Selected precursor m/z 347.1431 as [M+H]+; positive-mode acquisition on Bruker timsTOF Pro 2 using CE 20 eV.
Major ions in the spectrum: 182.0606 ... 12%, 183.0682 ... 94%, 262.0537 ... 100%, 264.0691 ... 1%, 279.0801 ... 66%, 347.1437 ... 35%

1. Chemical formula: C18H22N2O3S
2. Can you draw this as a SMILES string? CC(NCc1cccnc1Oc1cccc(S(C)(=O)=O)c1)C1CC1
